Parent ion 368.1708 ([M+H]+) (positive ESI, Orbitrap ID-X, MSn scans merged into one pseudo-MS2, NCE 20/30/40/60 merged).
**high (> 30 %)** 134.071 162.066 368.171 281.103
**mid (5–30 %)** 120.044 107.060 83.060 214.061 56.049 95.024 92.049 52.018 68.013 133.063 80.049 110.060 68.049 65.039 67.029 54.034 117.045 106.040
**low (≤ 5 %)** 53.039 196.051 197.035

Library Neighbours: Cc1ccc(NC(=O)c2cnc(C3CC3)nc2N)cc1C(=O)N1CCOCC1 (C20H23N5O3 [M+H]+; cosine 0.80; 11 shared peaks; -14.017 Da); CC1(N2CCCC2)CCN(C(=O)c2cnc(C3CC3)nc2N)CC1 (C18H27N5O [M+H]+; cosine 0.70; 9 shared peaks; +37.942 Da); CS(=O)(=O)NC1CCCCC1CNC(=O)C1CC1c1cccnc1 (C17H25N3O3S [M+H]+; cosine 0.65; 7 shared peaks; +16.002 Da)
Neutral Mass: 367.1644
Formula: C19H21N5O3
Fragments: 281.103 C15H13N4O2+, 162.066 C8H8N3O+, 134.071 C7H8N3+
Neutral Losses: C4H9NO (morpholine) to 281.103
Smiles: c1ccc(NC(=O)c2cnc(C3CC3)nc2N)cc1C(=O)N1CCOCC1
